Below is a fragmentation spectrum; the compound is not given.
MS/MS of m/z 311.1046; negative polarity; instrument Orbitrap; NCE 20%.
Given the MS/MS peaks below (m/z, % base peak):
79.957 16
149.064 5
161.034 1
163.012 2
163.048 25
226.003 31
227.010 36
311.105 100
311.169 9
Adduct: [M-H]-
Neutral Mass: 312.1119
Precursor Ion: C12H18F3N2O2S-
Fragments: 227.010 C6H6F3N2O2S-; 226.003 C6H5F3N2O2S-; 163.048 C6H6F3N2-; 149.064 C6H13O2S-
Formula: C12H19F3N2O2S
Rdbe: 3
Smiles: CC(C)C(C)(C)S(=O)(=O)Cc1cc(C(F)(F)F)nn1C
